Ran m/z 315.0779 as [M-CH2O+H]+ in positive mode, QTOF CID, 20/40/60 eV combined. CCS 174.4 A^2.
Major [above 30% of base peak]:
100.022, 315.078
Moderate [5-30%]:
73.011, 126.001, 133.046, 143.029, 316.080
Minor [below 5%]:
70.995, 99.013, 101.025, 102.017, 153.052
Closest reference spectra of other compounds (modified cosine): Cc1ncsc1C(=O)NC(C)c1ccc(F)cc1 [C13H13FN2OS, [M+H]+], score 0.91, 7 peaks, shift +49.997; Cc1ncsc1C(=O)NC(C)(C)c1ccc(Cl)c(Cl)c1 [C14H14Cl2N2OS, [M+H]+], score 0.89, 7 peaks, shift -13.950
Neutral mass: 344.0806
Candidate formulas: C18H17FN2S2 (-1.5 ppm), C15H15F3N2O2S (+1.6 ppm), C14H13N6O3P (+7.3 ppm), C9H16Cl2F2N8 (-9.1 ppm), C7H16F4N4O5S (+10.0 ppm); 110 CHNOPSFCl formulas within 10 ppm
Elemental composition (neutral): C15H15F3N2O2S
Which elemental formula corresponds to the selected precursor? C14H14F3N2OS+
Annotate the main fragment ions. 126.001 C5H4NOS+, 100.022 C4H6NS+
Functional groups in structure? amide; methoxy; benzene ring; thiazole; trifluoromethyl
What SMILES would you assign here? COCC(NC(=O)c1scnc1C)c1cccc(C(F)(F)F)c1
Name: N-{2-methoxy-1-[3-(trifluoromethyl)phenyl]ethyl}-4-methyl-1,3-thiazole-5-carboxamide
